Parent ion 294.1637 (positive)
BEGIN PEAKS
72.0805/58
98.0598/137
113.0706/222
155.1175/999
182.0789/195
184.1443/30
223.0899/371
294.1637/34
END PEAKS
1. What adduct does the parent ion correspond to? [M+H]+
2. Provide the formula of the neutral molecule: C15H23N3OS
3. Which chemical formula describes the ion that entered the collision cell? C15H24N3OS+
4. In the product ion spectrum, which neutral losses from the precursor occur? C4H9N (pyrrolidine) to 223.0899
5. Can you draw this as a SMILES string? CC(CNC(=O)N1CCCC1)N1CCc2sccc2C1
6. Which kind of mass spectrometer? Orbitrap ID-X
7. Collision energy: NCE 30
